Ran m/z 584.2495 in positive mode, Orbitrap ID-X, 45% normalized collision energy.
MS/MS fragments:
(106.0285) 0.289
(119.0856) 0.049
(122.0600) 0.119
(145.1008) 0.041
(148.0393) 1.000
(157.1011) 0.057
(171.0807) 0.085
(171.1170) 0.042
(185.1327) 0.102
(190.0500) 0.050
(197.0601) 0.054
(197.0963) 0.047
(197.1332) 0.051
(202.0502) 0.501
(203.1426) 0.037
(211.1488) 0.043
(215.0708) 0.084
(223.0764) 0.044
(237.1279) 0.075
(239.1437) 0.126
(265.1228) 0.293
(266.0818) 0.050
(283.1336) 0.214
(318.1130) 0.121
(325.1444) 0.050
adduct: [M+H]+
formula: C31H37NO10
groups: ester, alcohol, pyridine
smiles: CC(=O)OCC1(C)C(OC(C)=O)CCC2(C)C1CC(OC(C)=O)C1(C)Oc3cc(-c4cccnc4)oc(=O)c3C(O)C21
name: Pyripyropene A
main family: Trichocomaceae
